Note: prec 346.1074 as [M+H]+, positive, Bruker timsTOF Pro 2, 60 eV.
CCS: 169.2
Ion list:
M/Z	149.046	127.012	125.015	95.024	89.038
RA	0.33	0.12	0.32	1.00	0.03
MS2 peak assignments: 149.046 C6H5N4O+; 125.015 C7H6Cl+; 89.038 C7H5+
Any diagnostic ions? 125.015 = chlorobenzyl
What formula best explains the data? C16H16ClN5O2
Compound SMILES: CC(Cc1cccc(Cl)c1)NC(=O)Cn1ncn2nccc2c1=O
So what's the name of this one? N-[1-(3-chlorophenyl)propan-2-yl]-2-{4-oxo-4H,5H-pyrazolo[1,5-d][1,2,4]triazin-5-yl}acetamide
